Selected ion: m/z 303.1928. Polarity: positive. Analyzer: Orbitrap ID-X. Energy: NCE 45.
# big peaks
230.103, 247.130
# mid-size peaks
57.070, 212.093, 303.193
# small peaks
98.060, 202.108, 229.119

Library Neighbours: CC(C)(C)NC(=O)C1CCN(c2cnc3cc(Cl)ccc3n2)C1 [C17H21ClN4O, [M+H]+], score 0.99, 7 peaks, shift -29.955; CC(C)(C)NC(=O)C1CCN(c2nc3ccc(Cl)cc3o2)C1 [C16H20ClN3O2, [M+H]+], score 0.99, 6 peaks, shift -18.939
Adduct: [M+H]+
Formula: C15H22N6O
Diagnostic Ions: 57.070 = butyl cation
Smiles: Cn1ncc2c(N3CCC(C(=O)NC(C)(C)C)C3)ncnc21
